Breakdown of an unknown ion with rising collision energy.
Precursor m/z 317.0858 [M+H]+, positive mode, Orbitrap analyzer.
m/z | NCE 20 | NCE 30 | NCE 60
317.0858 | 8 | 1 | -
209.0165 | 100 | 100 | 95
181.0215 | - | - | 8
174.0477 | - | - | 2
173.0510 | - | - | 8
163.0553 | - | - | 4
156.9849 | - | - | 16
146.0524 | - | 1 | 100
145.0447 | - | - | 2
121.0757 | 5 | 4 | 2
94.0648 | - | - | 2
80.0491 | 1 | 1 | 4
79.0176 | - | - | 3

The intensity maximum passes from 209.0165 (C11H7ClFO+) at low energy to 146.0524 (C10H7F+) at high energy.
1. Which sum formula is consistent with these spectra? C17H14ClFN2O
2. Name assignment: 1-[5-(3-chloro-4-fluorophenyl)furan-2-yl]-N-(pyridin-4-ylmethyl)methanamine
3. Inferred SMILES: Fc1ccc(-c2ccc(CNCc3ccncc3)o2)cc1Cl
